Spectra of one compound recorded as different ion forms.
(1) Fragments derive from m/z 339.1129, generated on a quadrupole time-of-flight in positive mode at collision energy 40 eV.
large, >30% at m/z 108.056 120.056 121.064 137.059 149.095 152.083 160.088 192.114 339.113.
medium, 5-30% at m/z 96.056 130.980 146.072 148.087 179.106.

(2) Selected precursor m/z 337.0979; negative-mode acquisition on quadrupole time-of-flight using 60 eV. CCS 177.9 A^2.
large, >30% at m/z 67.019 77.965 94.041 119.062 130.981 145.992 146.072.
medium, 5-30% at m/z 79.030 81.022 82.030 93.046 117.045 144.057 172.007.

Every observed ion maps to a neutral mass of 338.1056 from 339.1129 as [M+H]+; 338.1052 from 337.0979 as [M-H]-.
Formula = C14H18N4O4S
Fragments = from the [M-H]- precursor, 145.992 C4H4NO3S-; 130.981 C4H3O3S-; 94.041 C4H4N3-; 77.965 NO2S-; 67.019 C4H3O-
Smiles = COC1CC(CNS(=O)(=O)c2ccco2)N(c2ccncn2)C1
